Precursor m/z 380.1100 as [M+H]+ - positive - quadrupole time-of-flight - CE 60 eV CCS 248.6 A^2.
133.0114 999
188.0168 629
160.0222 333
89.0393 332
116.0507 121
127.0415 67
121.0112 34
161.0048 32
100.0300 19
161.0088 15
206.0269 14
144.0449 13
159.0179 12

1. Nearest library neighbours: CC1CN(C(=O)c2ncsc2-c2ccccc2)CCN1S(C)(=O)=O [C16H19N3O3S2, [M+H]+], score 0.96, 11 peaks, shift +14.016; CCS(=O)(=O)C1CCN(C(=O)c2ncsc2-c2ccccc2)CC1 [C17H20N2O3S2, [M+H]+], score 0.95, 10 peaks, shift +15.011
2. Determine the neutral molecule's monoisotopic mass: 379.1024
3. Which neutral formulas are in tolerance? C15H15F2N7OS (+0.1 ppm), C17H21N3O3S2 (+0.8 ppm), C14H22ClF4NO2S (+8.3 ppm); 131 CHNOPSFCl formulas within 10 ppm
4. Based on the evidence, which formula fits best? C17H21N3O3S2
5. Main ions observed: 188.0168 C10H6NOS+, 160.0222 C9H6NS+
6. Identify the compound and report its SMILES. CS(=O)(=O)NCC1CCCN(C(=O)c2ncsc2-c2ccccc2)C1
7. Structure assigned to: N-{[1-(5-phenyl-1,3-thiazole-4-carbonyl)piperidin-3-yl]methyl}methanesulfonamide
